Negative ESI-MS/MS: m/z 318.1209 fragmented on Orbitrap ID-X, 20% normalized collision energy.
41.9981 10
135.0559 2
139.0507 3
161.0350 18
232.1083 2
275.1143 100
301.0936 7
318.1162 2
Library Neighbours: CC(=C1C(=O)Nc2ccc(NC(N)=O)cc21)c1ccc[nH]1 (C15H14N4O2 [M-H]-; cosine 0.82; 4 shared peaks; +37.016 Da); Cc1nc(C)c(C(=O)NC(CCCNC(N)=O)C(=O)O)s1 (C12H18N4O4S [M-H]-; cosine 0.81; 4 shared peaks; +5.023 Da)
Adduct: [M-H]-
Formula: C14H17N5O4
Neutral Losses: CHNO (isocyanic acid) to 275.1143
Diagnostic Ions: 41.9981 = cyanate
Smiles: NC(=O)NC(=O)c1cccc(NC(=O)CN2CCCNC2=O)c1
